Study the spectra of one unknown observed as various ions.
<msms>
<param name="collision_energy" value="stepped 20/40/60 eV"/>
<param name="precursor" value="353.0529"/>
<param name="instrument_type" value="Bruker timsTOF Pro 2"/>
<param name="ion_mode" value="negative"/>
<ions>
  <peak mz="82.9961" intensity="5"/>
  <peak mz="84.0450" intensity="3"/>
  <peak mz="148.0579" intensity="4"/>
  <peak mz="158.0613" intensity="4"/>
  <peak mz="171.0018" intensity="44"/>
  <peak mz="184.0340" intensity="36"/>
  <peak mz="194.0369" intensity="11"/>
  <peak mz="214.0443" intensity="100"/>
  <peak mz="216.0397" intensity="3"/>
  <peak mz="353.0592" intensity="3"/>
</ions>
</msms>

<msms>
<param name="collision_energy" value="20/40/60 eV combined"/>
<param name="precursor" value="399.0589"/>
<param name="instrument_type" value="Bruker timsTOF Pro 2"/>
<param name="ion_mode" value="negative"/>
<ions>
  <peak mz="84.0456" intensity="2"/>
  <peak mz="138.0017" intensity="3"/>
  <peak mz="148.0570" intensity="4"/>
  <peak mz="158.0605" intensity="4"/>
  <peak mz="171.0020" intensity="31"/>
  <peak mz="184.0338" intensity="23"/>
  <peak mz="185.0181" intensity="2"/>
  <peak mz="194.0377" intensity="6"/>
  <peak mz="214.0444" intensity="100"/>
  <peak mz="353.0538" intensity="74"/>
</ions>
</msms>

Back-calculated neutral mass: 354.0602 from 353.0529 as [M-H]-, 354.0607 from 399.0589 as [M+HCOO]-.
Formula	C16H16ClFN2O2S
Fragments	from the [M-H]- precursor, 214.0443 C10H10ClFNO-, 194.0369 C10H9ClNO-, 184.0340 C9H8ClFN-, 171.0018 C8H5ClFO-, 82.9961 C4H3S-
Smiles	O=C(NCc1cccs1)N1CCOC(c2ccc(F)c(Cl)c2)C1
